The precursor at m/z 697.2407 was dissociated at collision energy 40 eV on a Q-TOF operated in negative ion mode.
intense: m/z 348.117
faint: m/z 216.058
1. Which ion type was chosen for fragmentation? [2M-H]-
2. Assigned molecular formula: C17H17F2N3O3
3. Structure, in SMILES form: Cn1cc(C(=O)N2CCC(C(=O)O)CC2)c(-c2ccc(F)cc2F)n1
